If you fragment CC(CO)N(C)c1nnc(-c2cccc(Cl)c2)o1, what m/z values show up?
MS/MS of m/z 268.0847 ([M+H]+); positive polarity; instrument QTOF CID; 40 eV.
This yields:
• 75.0232:53 "C6H3+"
• 111.0001:1000 "C6H4Cl+"
• 129.0108:29
• 138.9949:877
